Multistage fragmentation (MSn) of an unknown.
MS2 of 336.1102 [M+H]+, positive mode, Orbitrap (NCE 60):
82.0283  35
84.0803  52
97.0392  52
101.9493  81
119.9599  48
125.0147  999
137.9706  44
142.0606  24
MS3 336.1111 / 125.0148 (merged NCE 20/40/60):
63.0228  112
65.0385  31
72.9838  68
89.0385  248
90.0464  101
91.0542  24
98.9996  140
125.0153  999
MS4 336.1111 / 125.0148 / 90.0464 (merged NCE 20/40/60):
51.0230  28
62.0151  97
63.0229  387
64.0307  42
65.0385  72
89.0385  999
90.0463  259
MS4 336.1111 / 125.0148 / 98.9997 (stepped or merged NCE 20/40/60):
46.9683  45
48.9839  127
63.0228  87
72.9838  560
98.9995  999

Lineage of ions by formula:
C16H19ClN3O3+, minus C9H13N3O3 gives C7H6Cl+, minus Cl gives C7H6+
C16H19ClN3O3+, minus C9H13N3O3 gives C7H6Cl+, minus C2H2 gives C5H4Cl+
- Assigned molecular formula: C16H18ClN3O3
- In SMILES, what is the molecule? CCCC(C(=O)NCc1cc(=O)[nH]c(=O)[nH]1)c1ccc(Cl)cc1
